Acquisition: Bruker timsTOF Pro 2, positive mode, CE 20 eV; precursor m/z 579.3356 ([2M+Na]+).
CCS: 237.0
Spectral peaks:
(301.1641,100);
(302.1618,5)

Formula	C14H22N4O2
Precursor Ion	C28H44N8NaO4+
Fragments	301.1641 C14H22N4NaO2+
